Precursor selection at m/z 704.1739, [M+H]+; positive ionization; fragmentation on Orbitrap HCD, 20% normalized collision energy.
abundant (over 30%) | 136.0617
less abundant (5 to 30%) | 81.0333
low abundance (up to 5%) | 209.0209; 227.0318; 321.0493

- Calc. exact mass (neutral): 703.1673
- What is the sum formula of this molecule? C25H34N7O13PS
- How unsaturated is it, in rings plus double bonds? 13
- Annotated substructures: alcohol; methoxy; imidazole; pyrimidine
- Compound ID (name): Inarigivir soproxil
- Structure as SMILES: COC1C(OP(=O)(OCC2OC(n3cnc4c(N)ncnc43)CC2O)SCOC(=O)OC(C)C)C(CO)OC1n1ccc(=O)[nH]c1=O
